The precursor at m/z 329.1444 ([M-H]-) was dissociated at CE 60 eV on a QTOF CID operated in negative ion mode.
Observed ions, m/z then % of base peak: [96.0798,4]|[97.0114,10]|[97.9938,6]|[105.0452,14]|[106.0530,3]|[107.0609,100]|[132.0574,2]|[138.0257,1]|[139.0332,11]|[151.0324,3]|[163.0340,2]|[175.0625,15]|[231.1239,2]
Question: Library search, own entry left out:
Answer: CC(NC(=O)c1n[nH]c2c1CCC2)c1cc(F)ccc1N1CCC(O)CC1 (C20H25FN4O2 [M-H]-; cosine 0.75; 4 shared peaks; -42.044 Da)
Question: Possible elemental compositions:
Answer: C18H28Cl2O (-0.1 ppm), C17H22N4OS (+0.7 ppm), C15H24FN2O3P (+2.5 ppm); 45 CHNOPSFCl formulas within 10 ppm
Question: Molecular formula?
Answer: C17H22N4OS
Question: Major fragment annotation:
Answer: 151.0324 C7H7N2S-, 139.0332 C6H7N2S-, 107.0609 C6H7N2-, 105.0452 C6H5N2-, 97.9938 C3H2N2S-
Question: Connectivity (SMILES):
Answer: CC(C)(C)n1nc(C2CC2)cc1C(=O)Nc1nc(C2CC2)cs1
Question: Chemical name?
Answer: 1-tert-butyl-3-cyclopropyl-N-(4-cyclopropyl-1,3-thiazol-2-yl)-1H-pyrazole-5-carboxamide
